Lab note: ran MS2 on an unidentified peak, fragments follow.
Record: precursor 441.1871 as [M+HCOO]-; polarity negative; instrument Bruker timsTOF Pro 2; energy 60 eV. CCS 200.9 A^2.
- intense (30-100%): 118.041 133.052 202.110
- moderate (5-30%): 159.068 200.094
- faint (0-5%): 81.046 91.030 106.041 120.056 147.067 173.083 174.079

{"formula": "C18H23F3N6O", "smiles": "O=C(NC(C1CCCC1)C(F)(F)F)N1CCC(Nc2ccc3nccn3n2)C1"}
